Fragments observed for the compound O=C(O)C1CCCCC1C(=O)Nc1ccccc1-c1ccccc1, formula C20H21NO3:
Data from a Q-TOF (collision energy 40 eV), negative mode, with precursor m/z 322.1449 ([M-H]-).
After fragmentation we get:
ion 109.0661: 15
ion 153.0556: 7
ion 166.0658: 56
ion 168.0818: 100
ion 276.1394: 4
ion 278.1551: 9
